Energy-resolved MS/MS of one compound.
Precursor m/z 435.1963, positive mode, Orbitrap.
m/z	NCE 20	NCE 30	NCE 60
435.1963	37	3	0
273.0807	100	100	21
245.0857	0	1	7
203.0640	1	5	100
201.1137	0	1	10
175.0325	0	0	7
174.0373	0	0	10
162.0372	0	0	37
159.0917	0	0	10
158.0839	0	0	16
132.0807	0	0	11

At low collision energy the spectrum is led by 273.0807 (C13H13N4OS+); at high energy, 203.0640 (C11H11N2S+) takes over.
1. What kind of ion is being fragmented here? [M+H]+
2. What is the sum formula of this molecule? C23H26N6OS
3. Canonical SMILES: Cc1ccc(N2CCn3c(SCC(=O)N4CCN(c5ccccc5)CC4)nnc32)cc1
